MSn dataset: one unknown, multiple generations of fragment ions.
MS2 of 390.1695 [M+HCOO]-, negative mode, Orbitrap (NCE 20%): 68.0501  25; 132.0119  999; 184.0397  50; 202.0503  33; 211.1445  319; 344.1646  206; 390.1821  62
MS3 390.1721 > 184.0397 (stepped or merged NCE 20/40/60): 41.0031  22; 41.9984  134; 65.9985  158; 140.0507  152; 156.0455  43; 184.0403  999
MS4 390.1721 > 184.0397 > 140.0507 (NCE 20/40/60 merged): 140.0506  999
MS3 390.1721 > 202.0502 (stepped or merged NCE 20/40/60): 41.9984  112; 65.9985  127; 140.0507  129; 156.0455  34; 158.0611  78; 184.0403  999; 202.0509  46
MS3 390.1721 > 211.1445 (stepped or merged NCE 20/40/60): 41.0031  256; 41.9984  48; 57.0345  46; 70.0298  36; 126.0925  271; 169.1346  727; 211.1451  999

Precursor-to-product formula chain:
C16H28N3O6S- -(C5H9NO4S)-> C11H19N2O2-
Formula	C15H27N3O4S
Smiles	CC(C)N1C(=O)CN(C(=O)CC2(C)CCS(=O)(=O)N2)CC1(C)C
